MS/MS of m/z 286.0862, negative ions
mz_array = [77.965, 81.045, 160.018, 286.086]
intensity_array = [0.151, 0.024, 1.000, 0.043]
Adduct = [M-H]-
Neutral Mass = 287.0940
Candidate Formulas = C11H17N3O4S (-1.7 ppm), C8H15F2N3O6 (+2.0 ppm), C17H12F3N (+4.5 ppm); 19 CHNOPSFCl formulas within 5 ppm
Formula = C11H17N3O4S
Fragments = 160.018 C4H6N3O2S-, 77.965 NO2S-
Smiles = C1CCCC1(CNS(=O)(=O)c1cnn(C)c1)C(=O)O
Instrument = Orbitrap ID-X
Collision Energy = 30% (normalized)
